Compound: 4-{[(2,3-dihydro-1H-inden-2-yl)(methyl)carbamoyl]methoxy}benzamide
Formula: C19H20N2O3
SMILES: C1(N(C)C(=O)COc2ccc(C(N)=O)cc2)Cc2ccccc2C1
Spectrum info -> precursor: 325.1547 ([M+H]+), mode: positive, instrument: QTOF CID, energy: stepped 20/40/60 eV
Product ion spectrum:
325.1553[711] C19H21N2O3+
209.0928[627] C10H13N2O3+
192.0661[43] C10H10NO3+
188.1077[35] C12H14NO+
178.0507[41] C9H8NO3+
166.0868[44] C9H12NO2+
150.0554[83] C8H8NO2+
146.0973[34] C10H12N+
138.0554[66] C7H8NO2+
131.0861[21] C10H11+
121.0289[100] C7H5O2+
120.0451[30] C7H6NO+
117.0703[999] C9H9+
116.0622[287] C9H8+
115.0547[560] C9H7+
107.0496[70] C7H7O+
103.0184[46] C7H3O+
91.0546[217] C7H7+
77.0394[38] C6H5+
74.0609[26] C3H8NO+
Ion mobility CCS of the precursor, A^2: 187.4
